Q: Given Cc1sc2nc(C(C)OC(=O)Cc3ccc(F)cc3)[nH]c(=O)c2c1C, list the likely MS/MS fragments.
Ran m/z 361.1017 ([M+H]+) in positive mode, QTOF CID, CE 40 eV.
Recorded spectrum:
mass = { 109.045, 126.038, 154.032, 164.052, 189.048, 207.059 };
intensity = { 23, 80, 281, 57, 105, 999 };
label = ["C7H6F+", "", "", "", "C10H9N2S+", "C10H11N2OS+"]
